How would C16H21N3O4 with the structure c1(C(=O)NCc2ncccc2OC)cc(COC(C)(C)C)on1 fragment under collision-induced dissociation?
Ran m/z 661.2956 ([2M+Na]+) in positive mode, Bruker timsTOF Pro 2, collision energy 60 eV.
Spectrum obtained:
92.0490 2 C6H6N+
122.0610 23 C7H8NO+
165.0664 7 C8H9N2O2+
178.0833 7 C8H13NNaO2+
342.1423 100 C16H21N3NaO4+
Ion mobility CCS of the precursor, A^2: 274.2
